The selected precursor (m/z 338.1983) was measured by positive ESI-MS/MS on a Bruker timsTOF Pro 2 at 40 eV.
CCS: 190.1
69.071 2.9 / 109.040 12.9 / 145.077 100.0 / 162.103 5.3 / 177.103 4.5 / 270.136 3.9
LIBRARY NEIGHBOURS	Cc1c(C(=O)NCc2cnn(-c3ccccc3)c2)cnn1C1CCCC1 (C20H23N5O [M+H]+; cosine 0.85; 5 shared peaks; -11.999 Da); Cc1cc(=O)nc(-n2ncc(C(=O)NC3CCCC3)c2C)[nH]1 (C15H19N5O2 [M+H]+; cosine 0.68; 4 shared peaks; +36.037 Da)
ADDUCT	[M+H]+
NEUTRAL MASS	337.1903
CANDIDATE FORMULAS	C19H23N5O (+2.3 ppm), C15H28FNO6 (+2.8 ppm), C16H29F2NO2S (+6.9 ppm), C16H27N5OS (-7.7 ppm); 22 CHNOPSFCl formulas within 10 ppm
FORMULA	C19H23N5O
GROUPS	amide, benzene ring, imidazole, pyrazole
SMILES	Cc1cc(C(=O)NCc2nc3ccccc3n2C)nn1C(C)C1CC1
